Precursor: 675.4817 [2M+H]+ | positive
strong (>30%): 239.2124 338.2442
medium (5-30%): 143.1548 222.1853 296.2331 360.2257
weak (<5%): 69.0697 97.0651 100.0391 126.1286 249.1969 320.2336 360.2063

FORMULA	C18H31N3O3
SMILES	C1CC(CNC(=O)CNC(C)=O)CCC1CNC(=O)C1(C)CCC1
INSTRUMENT	Bruker timsTOF Pro 2
COLLISION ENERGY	20/40/60 eV combined
CCS	261.2
